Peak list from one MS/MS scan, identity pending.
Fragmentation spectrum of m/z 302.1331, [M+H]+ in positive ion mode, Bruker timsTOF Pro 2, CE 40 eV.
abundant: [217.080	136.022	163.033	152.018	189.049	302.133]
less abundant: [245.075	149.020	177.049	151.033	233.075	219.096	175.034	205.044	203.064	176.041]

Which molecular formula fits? C16H19N3OS. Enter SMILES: O=C(NC1CC1)C1CCCN(c2snc3ccccc23)C1.
